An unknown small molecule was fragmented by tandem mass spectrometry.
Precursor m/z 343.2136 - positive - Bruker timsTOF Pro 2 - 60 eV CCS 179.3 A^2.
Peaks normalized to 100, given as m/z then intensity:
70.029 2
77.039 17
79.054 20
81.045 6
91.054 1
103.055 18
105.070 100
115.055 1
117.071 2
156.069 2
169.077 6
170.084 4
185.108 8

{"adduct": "[M+H]+", "precursor_ion": "C19H27N4O2+", "formula": "C19H26N4O2", "name": "3-ethyl-N-{[1-(2-phenylethyl)-1H-imidazol-2-yl]methyl}morpholine-4-carboxamide", "smiles": "CCC1COCCN1C(=O)NCc1nccn1CCc1ccccc1"}
